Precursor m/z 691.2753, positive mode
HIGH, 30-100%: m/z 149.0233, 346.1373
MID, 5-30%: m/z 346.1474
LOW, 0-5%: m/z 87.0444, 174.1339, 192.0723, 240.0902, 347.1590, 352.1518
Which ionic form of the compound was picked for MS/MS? [2M+H]+
Which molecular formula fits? C17H19N3O5
From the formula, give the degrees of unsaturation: 10
Does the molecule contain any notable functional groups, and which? amide; benzene ring; morpholine
Propose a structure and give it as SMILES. CC(C)c1nnc(C2CN(C(=O)c3cccc4c3OCO4)CCO2)o1
Instrument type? Bruker timsTOF Pro 2
Which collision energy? stepped 20/40/60 eV
